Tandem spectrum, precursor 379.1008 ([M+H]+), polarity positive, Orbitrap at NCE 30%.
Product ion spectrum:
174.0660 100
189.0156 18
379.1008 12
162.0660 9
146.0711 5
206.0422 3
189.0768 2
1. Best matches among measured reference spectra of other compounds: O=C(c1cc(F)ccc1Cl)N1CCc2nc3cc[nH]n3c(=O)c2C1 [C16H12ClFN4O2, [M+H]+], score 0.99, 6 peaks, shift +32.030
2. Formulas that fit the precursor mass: C13H27ClO6S2 (-0.6 ppm), C17H13F3N4O3 (-1.2 ppm), C20H20F2OS2 (+3.1 ppm), C20H15FN4OS (-4.1 ppm), C10H18F4N6OS2 (+4.1 ppm); 83 CHNOPSFCl formulas within 5 ppm
3. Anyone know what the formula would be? C17H13F3N4O3
4. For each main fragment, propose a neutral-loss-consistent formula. 206.0422 C8H7F3NO2+, 189.0156 C8H4F3O2+, 174.0660 C9H8N3O+, 162.0660 C8H8N3O+, 146.0711 C8H8N3+
5. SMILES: c1c(OC(F)(F)F)cccc1C(=O)N1CCc2nc3cc[nH]n3c(=O)c2C1
6. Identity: 7-[3-(trifluoromethoxy)benzoyl]-5,6,7,8-tetrahydropyrazolo[1,5-a]pyrido[4,3-d]pyrimidin-9(1H)-one
